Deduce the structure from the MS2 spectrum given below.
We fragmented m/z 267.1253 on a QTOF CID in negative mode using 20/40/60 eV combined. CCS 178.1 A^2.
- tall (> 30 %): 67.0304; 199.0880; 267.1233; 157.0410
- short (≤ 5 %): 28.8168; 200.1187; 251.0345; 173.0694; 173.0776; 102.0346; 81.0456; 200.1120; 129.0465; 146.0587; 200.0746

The [M-H]- assignment implies a neutral mass of 267.1253 + 1.0073 = 268.1326 Da.
10 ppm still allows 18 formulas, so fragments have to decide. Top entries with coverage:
C15H16N4O +0.6 ppm, 95%
C7H20N6O3S +3.0 ppm, 94%
C12H17FN4O2 -3.6 ppm, 96%
C8H21N4O4P +9.5 ppm, 93%
Fragment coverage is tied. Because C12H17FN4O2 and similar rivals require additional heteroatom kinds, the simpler C15H16N4O is chosen (+0.6 ppm; RDBE 10).
Assign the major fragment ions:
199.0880 C12H11N2O-, loss of C3H4N2
157.0410 C9H5N2O-, loss of C6H10N2
67.0304 C3H3N2-, loss of C12H12N2O
Substructure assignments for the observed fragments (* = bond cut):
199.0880 *CCCC(=O)NCc1ccc(C#N)cc1
157.0410 *C(=O)NCc1ccc(C#N)cc1
67.0304 *n1ccnc1
ID: N#Cc1ccc(CNC(=O)CCCn2ccnc2)cc1  FORMULA: C15H16N4O
